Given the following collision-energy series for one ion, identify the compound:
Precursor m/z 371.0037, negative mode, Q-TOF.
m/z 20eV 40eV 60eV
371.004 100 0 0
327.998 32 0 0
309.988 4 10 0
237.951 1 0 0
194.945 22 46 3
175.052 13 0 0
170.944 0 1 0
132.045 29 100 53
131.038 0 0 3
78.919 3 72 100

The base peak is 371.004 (C17H12BrN2O3-) when the collision energy is low and 78.919 (Br-) when it is high.
Adduct: [M-H]-
Major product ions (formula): 327.998 C16H11BrNO2-; 194.945 C8H4BrO-; 175.052 C9H7N2O2-; 132.045 C8H6NO-; 78.919 Br-
Anyone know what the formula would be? C17H13BrN2O3
2D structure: NC(=O)Cc1ccccc1NC(=O)c1cc2cccc(Br)c2o1
